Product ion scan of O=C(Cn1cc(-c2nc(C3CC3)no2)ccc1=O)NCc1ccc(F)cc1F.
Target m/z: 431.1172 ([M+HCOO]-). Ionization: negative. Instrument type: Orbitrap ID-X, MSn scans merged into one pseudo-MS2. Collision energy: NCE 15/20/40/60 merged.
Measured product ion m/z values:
385.1108 100 C19H15F2N4O3-
41.9983 51 CNO-
188.0588 46 C10H8N2O2-
216.0773 33 C11H10N3O2-
202.0618 20 C10H8N3O2-
189.0666 16
66.0347 11 C4H4N-
135.0199 10
160.0640 9
132.0692 9
149.0355 9 C7H5N2O2-
161.0716 6
241.0723 6 C12H9N4O2-
106.0296 6 C6H4NO-
215.0697 5 C11H9N3O2-
159.0560 5
119.0250 4 C6H3N2O-
174.0669 4 C9H8N3O-
44.9976 4
173.0718 3
